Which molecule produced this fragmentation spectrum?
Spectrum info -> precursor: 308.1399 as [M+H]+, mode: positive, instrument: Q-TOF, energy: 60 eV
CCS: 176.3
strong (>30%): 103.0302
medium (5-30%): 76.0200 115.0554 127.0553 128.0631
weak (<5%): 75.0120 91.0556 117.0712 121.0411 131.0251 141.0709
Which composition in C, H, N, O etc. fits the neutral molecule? C18H17N3O2
2D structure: N#Cc1ccc(C(=O)NCC2CCOC2c2ccccc2)nc1
